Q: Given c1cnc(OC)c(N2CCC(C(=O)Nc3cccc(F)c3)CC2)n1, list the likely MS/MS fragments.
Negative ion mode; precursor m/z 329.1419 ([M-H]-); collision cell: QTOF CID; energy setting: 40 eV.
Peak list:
mz <- c(109.0281, 110.0411, 136.0524, 185.0814, 204.0843, 258.0762, 329.1398)
RelativeIntensity <- c(18, 100, 65, 32, 17, 11, 42)
label <- c(NA, "C6H5FN-", NA, "C10H9N4-", "C12H11FNO-", NA, "C17H18FN4O2-")
